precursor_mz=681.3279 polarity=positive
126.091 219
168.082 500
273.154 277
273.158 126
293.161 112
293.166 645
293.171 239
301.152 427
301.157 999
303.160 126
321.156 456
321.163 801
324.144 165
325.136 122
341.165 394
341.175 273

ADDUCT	[2M+H]+
FORMULA	C17H22F2N2O3
FRAGMENTS	325.136 C16H19F2N2O3+; 293.166 C16H22FN2O2+; 168.082 C9H11FNO+; 126.091 C7H12NO+
SMILES	CCOc1ccccc1C(F)(F)C(=O)N1CCCC(CC(N)=O)C1
INSTRUMENT	Bruker timsTOF Pro 2
COLLISION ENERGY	40 eV
CCS	251.5
